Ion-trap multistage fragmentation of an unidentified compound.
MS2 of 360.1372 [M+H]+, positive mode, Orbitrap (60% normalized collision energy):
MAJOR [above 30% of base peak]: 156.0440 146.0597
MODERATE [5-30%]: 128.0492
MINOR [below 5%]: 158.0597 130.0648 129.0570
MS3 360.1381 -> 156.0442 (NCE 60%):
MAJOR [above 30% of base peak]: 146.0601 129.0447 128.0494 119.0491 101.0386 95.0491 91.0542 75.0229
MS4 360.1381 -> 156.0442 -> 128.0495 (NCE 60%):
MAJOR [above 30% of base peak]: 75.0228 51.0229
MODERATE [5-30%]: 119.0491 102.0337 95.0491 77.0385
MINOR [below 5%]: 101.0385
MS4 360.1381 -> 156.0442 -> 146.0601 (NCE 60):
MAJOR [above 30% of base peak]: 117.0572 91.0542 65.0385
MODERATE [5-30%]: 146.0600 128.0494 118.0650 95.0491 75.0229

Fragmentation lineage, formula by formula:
C18H22N3O3S+ -(C8H16N2O2S)-> C10H6NO+ -(CO)-> C9H6N+
Q: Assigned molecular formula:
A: C18H21N3O3S
Q: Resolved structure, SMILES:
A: C(=O)(c1ccc2ccncc2c1)N1CCOC2(CCS(=N)(=O)CC2)C1
